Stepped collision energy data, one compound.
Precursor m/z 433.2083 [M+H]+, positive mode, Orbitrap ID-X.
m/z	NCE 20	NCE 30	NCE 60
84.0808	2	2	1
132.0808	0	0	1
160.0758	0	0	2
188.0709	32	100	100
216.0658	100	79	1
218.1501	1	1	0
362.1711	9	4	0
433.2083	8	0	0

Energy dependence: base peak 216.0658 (C12H10NO3+) at low CE -> 188.0709 (C11H10NO2+) at high CE.
Fragments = 216.0658 C12H10NO3+, 188.0709 C11H10NO2+
Formula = C21H28N4O6
Name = D-Ala-Lys-AMCA
Smiles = Cc1c(CC(=O)NCCCCC(NC(=O)C(C)N)C(=O)O)c(=O)oc2cc(N)ccc12
